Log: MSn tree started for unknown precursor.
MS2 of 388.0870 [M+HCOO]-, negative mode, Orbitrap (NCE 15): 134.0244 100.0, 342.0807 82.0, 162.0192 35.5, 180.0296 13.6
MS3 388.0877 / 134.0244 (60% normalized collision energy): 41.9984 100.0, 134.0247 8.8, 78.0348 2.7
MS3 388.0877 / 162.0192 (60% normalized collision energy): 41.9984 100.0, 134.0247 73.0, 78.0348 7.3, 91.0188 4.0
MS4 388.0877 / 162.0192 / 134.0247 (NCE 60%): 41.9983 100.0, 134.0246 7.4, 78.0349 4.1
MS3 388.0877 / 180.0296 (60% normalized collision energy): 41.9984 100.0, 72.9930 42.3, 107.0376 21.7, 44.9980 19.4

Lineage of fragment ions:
C15H18NO11-, minus C8H14O9 gives C7H4NO2-
C15H18NO11-, minus C7H14O8 gives C8H4NO3-, minus CO gives C7H4NO2-
C15H18NO11-, minus C7H12O7 gives C8H6NO4-
Formula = C14H17NO9
Class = Organic oxygen compounds > Organooxygen compounds > Carbohydrates and carbohydrate conjugates
Smiles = O=C1C(OC2OC(CO)C(O)C(O)C2O)Oc2ccccc2N1O
Name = DIBOA beta-D-glucoside
